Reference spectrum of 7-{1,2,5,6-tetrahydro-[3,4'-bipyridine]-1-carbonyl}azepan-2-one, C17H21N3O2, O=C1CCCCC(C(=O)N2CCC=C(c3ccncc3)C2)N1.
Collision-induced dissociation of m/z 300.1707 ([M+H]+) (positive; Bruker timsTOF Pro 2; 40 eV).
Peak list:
strong [above 30% of base peak]	112.0766 [C6H10NO+], 132.0818 [C9H10N+], 134.0974 [C9H12N+], 161.1082 [C10H13N2+], 167.0821 [C8H11N2O2+]
medium [5-30%]	84.0818 [C5H10N+], 139.0873 [C7H11N2O+], 144.0816 [C10H10N+]
Collision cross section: 171.0
